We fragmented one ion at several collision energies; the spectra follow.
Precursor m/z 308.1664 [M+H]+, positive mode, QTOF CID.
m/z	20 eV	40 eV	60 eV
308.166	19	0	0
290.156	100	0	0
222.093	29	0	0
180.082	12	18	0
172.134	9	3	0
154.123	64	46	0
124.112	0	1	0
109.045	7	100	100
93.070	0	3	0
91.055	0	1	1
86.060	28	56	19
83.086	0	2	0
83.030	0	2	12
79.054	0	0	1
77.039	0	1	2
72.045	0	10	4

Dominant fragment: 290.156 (C17H21FNO2+) at low energy, 109.045 (C7H6F+) at high energy.
Base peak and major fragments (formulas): 290.156 C17H21FNO2+, 222.093 C12H13FNO2+, 180.082 C10H11FNO+, 154.123 C9H16NO+, 109.045 C7H6F+, 86.060 C4H8NO+, 72.045 C3H6NO+
Formula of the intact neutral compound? C17H22FNO3
Inferred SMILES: O=C(Cc1ccc(F)cc1)N1CCOCC1C1CCCC1O
